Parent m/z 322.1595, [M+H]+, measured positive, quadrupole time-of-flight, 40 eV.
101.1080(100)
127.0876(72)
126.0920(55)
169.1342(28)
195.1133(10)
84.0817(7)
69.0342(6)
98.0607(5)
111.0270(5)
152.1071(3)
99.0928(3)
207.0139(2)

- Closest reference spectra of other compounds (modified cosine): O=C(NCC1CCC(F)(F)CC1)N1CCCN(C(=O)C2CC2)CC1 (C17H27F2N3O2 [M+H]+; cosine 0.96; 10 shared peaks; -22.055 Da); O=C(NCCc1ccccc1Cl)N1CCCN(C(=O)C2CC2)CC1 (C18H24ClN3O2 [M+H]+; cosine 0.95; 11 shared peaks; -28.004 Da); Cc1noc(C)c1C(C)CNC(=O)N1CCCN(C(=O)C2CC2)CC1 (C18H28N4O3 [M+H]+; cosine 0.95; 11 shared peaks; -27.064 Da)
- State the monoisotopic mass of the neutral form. 321.1511
- Candidate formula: C16H23N3O2S
- Which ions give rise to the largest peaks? 195.1133 C10H15N2O2+, 169.1342 C9H17N2O+, 127.0876 C6H11N2O+, 126.0920 C7H12NO+, 101.1080 C5H13N2+
- What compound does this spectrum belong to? 4-cyclopropanecarbonyl-N-[2-(thiophen-3-yl)ethyl]-1,4-diazepane-1-carboxamide
- Connectivity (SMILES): O=C(NCCc1ccsc1)N1CCCN(C(=O)C2CC2)CC1
